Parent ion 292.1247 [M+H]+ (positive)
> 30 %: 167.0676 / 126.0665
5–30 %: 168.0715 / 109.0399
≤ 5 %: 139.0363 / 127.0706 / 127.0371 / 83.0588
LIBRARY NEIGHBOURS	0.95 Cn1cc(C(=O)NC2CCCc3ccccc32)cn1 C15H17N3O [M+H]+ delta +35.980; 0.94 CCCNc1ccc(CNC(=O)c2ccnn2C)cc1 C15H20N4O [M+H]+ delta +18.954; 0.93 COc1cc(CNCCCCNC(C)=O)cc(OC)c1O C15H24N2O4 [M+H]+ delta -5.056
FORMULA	C15H15F2N3O
SMILES	Cn1cc(C(=O)NC2(c3ccc(F)cc3F)CCC2)cn1
NAME	N-[1-(2,4-difluorophenyl)cyclobutyl]-1-methyl-1H-pyrazole-4-carboxamide
INSTRUMENT	Bruker timsTOF Pro 2
COLLISION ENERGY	20 eV
CCS	163.8
